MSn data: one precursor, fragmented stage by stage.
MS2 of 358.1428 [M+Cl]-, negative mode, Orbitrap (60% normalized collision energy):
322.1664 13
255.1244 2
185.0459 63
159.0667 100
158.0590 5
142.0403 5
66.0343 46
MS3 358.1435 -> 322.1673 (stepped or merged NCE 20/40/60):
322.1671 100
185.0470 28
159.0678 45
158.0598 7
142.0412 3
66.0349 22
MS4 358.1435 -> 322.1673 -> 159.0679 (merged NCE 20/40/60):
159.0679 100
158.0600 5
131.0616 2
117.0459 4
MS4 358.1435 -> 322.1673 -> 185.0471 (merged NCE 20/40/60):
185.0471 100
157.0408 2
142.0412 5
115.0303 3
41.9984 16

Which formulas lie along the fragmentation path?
C18H21ClN5O- -(ClH)-> C18H20N5O- -(C10H13NO)-> C8H7N4-
C18H21ClN5O- -(ClH)-> C18H20N5O- -(C9H15N)-> C9H5N4O-
Top-ranked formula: C18H21N5O. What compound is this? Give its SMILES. CC(C)CC(C(=O)Nc1cccc(-c2ncn[nH]2)c1)n1cccc1.
